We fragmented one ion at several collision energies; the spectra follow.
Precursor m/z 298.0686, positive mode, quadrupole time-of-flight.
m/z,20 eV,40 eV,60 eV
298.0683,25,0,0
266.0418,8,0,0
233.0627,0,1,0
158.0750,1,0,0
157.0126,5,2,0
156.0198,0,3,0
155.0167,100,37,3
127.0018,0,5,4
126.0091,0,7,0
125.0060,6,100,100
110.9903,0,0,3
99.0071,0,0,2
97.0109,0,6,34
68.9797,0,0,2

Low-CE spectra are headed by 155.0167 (C7H7O2S+); high-CE spectra are headed by 125.0060 (C6H5OS+).
1. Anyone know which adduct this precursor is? [M+H]+
2. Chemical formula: C12H15N3O2S2
3. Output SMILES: s1ccc(CSc2nnc(CC)n2C)c1C(=O)OC
